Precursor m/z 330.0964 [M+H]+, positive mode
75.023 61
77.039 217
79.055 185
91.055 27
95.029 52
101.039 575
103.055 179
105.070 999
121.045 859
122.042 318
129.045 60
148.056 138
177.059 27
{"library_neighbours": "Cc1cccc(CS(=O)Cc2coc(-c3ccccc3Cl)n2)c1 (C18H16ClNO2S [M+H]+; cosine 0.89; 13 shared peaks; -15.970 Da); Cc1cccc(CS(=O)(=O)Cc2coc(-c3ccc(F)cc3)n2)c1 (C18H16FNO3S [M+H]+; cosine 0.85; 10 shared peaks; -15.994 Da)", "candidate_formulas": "C16H10F3N5 (+0.9 ppm), C18H16FNO2S (+1.7 ppm), C21H15NOS (+5.1 ppm), C10H21ClFN5S2 (-6.0 ppm); 66 CHNOPSFCl formulas within 10 ppm", "formula": "C18H16FNO2S", "name": "2-(4-fluorophenyl)-4-{[(3-methylphenyl)methanesulfinyl]methyl}-1,3-oxazole", "smiles": "Cc1cccc(CS(=O)Cc2coc(-c3ccc(F)cc3)n2)c1", "instrument": "Bruker timsTOF Pro 2", "collision_energy": "60 eV", "ccs": "167.6"}
